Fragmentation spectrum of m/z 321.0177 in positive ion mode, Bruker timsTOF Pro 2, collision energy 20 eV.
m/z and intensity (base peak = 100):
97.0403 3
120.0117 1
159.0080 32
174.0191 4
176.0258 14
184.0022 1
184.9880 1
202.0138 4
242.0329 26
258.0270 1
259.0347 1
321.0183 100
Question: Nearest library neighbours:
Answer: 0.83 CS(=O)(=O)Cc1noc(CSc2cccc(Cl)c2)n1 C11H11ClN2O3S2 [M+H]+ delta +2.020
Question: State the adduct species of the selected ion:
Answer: [M+H]+
Question: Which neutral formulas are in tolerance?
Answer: C11H10F2N2O3S2 (+1.0 ppm), C16H7F3O2S (-4.6 ppm), C10H6F6O5 (-4.7 ppm), C18H5FO5 (-5.2 ppm), C13H11ClF2O3S (+5.9 ppm); 101 CHNOPSFCl formulas within 10 ppm
Question: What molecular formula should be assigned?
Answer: C11H10F2N2O3S2
Question: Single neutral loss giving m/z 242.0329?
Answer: CH3O2S
Question: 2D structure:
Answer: o1nc(CS(C)(=O)=O)nc1CSc1ccc(F)c(F)c1
Question: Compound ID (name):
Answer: 5-{[(3,4-difluorophenyl)sulfanyl]methyl}-3-(methanesulfonylmethyl)-1,2,4-oxadiazole
